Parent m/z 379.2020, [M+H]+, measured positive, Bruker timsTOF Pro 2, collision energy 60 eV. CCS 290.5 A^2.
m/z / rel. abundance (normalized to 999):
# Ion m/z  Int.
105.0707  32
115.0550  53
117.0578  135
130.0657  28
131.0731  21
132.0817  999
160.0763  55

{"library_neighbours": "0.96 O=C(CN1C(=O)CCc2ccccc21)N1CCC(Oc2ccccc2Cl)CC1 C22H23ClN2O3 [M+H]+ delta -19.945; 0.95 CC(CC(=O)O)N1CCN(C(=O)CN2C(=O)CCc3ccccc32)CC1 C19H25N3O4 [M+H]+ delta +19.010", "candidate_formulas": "C23H26N2O3 (+1.0 ppm), C21H28F2N2S (+1.6 ppm), C13H29F3N4O3S (+9.2 ppm), C28H26O (-9.6 ppm); 63 CHNOPSFCl formulas within 10 ppm", "formula": "C23H26N2O3", "fragments": "160.0763 C10H10NO+; 132.0817 C9H10N+; 117.0578 C8H7N+; 115.0550 C9H7+; 105.0707 C8H9+", "smiles": "Cc1ccc(OC2CCN(C(=O)CN3C(=O)CCc4ccccc43)CC2)cc1"}
